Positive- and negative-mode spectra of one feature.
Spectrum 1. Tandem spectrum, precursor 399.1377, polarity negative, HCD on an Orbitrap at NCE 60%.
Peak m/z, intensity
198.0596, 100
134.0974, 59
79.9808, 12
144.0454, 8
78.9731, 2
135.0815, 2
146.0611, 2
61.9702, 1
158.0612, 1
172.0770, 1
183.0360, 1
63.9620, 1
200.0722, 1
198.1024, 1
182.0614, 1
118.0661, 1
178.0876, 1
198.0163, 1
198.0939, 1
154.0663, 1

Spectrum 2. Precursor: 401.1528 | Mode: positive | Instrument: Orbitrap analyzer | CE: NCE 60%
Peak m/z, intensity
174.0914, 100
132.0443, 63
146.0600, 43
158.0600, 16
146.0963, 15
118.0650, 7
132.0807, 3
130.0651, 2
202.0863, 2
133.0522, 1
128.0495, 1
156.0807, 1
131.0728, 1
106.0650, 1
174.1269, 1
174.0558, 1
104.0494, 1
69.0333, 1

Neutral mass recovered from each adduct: 400.1450 from 399.1377 as [M-H]-; 400.1455 from 401.1528 as [M+H]+.
FORMULA	C21H24N2O4S
FRAGMENTS	from the [M+H]+ precursor, 174.0914 C11H12NO+, 158.0600 C10H8NO+, 146.0963 C10H12N+, 146.0600 C9H8NO+, 132.0443 C8H6NO+
SMILES	CC(C)c1cccc(S(=O)(=O)NC(=O)CCC2Cc3ccccc3NC2=O)c1
